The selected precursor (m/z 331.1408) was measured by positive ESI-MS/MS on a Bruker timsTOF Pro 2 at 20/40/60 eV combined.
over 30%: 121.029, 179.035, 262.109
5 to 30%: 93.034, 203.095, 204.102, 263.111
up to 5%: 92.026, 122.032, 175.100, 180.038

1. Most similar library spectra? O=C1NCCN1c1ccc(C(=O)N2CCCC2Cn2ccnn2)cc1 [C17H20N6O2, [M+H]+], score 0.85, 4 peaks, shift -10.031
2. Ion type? [M+H]+
3. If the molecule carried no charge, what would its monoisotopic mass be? 330.1328
4. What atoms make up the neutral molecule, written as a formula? C16H18N4O4
5. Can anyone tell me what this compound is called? 2-(4-{2-[(1H-1,2,4-triazol-1-yl)methyl]pyrrolidine-1-carbonyl}phenoxy)acetic acid
6. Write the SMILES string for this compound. O=C(O)COc1ccc(C(=O)N2CCCC2Cn2cncn2)cc1
